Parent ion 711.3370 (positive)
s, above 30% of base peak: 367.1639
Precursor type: [2M+Na]+
Chemical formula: C19H24N2O4
Which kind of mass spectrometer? Bruker timsTOF Pro 2
Collision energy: 20/40/60 eV combined
Collision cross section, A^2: 258.9
